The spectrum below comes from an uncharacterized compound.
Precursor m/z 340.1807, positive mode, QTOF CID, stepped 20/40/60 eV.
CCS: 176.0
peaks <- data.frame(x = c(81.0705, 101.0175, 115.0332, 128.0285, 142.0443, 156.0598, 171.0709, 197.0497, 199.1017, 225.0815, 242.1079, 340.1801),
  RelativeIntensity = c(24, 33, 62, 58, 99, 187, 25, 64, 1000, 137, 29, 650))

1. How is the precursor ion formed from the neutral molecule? [M+H]+
2. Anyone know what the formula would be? C15H25N5O2S
3. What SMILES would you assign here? Cc1nsc(N2CCCN(C(=O)NC3CCC(O)CC3)CC2)n1
